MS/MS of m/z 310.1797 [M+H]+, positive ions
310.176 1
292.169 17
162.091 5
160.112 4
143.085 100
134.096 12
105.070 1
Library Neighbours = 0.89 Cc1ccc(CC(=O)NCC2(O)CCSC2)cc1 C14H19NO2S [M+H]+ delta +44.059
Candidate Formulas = C12H27N3O4S (+0.6 ppm), C20H23NO2 (-1.5 ppm), C13H23N7S (-3.7 ppm); 11 CHNOPSFCl formulas within 5 ppm
Formula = C20H23NO2
Fragments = 292.169 C20H22NO+; 143.085 C11H11+; 134.096 C9H12N+
Smiles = Cc1cccc(CC(=O)NCC2(O)CCc3ccccc3C2)c1
Instrument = Orbitrap ID-X
Collision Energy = NCE 20
